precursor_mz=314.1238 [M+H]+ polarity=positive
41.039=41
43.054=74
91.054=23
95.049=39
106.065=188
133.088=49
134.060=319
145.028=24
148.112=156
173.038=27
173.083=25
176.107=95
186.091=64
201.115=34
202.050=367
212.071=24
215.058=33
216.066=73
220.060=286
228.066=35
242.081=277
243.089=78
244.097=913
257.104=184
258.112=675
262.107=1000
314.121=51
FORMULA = C15H15N5O3
FRAGMENTS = 244.097 C14H14NO3+, 242.081 C14H12NO3+, 228.066 C13H10NO3+, 202.050 C11H8NO3+, 186.091 C12H12NO+, 176.107 C11H14NO+, 43.054 C3H7+, 41.039 C3H5+
GROUPS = ketone; benzene ring; pyridine
SMILES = CC(C)c1ccc2c(c1)c(O)c(C(=O)c1nn[nH]n1)c(=O)n2C
INSTRUMENT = Orbitrap ID-X, MSn scans merged into one pseudo-MS2
COLLISION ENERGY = stepped or merged NCE 20/30/40/60
